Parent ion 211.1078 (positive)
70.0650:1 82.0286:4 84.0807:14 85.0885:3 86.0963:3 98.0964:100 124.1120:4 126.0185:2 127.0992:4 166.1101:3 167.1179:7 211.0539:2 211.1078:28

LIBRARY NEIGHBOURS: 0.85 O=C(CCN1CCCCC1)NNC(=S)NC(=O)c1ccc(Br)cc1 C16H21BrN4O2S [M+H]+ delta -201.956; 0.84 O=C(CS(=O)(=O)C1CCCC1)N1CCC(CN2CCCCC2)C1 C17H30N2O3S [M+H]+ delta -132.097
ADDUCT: [M+H]+
FORMULA: C10H14N2O3
FRAGMENTS: 167.1179 C9H15N2O+; 98.0964 C6H12N+; 86.0963 C5H12N+; 84.0807 C5H10N+; 82.0286 C4H4NO+
NEUTRAL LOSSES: CO2 (carbon dioxide) to 167.1179
DIAGNOSTIC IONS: 84.0807 = tetrahydropyridinium (piperidine type)
RDBE: 5
SMILES: O=C(O)c1cc(CN2CCCCC2)on1
INSTRUMENT: Orbitrap ID-X
COLLISION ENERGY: NCE 30%
